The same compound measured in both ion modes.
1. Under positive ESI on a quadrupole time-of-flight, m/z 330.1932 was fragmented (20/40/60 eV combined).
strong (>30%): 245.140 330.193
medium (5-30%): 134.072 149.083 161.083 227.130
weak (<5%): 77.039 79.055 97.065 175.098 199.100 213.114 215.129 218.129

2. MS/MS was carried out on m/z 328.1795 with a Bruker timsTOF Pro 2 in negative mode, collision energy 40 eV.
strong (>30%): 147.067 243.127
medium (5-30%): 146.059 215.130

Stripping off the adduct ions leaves 329.1859 from 330.1932 as [M+H]+, 329.1868 from 328.1795 as [M-H]-.
Q: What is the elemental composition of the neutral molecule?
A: C17H23N5O2
Q: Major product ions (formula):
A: from the [M+H]+ precursor, 245.140 C13H17N4O+, 227.130 C13H15N4+, 161.083 C8H9N4+, 149.083 C7H9N4+, 134.072 C7H8N3+
Q: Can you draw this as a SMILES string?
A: Cc1nnc(N2CCC(C(O)C(=O)NC3CC3)CC2)c(C#N)c1C
Q: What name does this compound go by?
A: 2-[1-(4-cyano-5,6-dimethylpyridazin-3-yl)piperidin-4-yl]-N-cyclopropyl-2-hydroxyacetamide
